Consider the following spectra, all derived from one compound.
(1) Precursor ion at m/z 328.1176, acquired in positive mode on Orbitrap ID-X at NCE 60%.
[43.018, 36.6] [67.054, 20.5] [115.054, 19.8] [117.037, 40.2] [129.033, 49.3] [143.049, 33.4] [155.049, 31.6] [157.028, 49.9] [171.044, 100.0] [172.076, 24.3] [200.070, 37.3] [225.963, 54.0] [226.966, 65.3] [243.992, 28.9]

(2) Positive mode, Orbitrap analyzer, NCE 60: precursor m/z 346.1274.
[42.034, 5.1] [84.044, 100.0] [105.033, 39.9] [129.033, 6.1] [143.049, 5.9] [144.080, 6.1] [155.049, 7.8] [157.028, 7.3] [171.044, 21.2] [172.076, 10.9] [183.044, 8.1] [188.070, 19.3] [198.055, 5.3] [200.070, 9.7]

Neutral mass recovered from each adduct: 345.1209 from 328.1176 as [M+H-H2O]+, 345.1201 from 346.1274 as [M+H]+.
Formula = C18H19NO6
Fragments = from the [M+H]+ precursor, 188.070 C11H10NO2+; 172.076 C11H10NO+; 171.044 C11H7O2+; 105.033 C7H5O+; 84.044 C4H6NO+
Smiles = CC1=C(C(=O)OCC2CCCO2)C2(O)C(=O)c3ccccc3C2(O)N1
